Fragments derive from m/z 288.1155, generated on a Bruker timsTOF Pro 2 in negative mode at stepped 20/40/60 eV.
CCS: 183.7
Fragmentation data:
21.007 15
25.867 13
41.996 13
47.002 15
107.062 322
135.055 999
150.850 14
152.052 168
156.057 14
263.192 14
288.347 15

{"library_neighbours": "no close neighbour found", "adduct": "[M-H]-", "candidate_formulas": "C15H16FN3O2 (+0.4 ppm), C7H18ClF2N7O (-0.6 ppm), C10H17ClFN7 (+3.4 ppm), C10H22F2NO4P (-9.3 ppm), C11H22ClF2NO3 (-9.9 ppm); 27 CHNOPSFCl formulas within 10 ppm", "formula": "C15H16FN3O2", "groups": "amide, benzene ring, imidazole, aryl fluoride", "smiles": "Cc1c(F)cccc1C(=O)NC1(c2ncc[nH]2)CCOC1"}
